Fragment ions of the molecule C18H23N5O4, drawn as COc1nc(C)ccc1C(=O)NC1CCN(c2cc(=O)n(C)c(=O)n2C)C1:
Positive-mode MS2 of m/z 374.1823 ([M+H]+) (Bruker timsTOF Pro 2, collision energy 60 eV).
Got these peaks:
strong (>30%): 92.0500 [C6H6N+] 150.0554 [C8H8NO2+]
medium (5-30%): 82.0293 [C4H4NO+] 94.0656 [C6H8N+] 120.0449 [C7H6NO+] 122.0608 [C7H8NO+] 182.0931 [C8H12N3O2+]
weak (<5%): 65.0393 69.0455 136.0401 [C7H6NO2+] 136.0767 148.0635 149.0715 [C8H9N2O+] 151.0874 [C8H11N2O+] 163.0873 [C9H11N2O+] 168.0775 [C7H10N3O2+]
Collision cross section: 193.3
